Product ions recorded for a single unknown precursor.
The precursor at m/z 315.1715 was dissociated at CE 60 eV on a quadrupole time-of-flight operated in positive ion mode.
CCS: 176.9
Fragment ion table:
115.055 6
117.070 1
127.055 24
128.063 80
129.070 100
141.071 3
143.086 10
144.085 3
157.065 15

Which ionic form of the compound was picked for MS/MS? [M+H]+. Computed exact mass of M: 314.1630. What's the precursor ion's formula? C18H23N2O3+. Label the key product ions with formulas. 157.065 C11H9O+, 143.086 C11H11+, 141.071 C11H9+, 129.070 C10H9+, 128.063 C10H8+, 127.055 C10H7+, 115.055 C9H7+. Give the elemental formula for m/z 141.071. C11H9+. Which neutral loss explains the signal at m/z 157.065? C7H14N2O2. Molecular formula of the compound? C18H22N2O3. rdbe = 9. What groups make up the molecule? amide, imide, benzene ring. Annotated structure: CC(C)CNC(=O)CN1C(=O)CC2(CCc3ccccc32)C1=O.
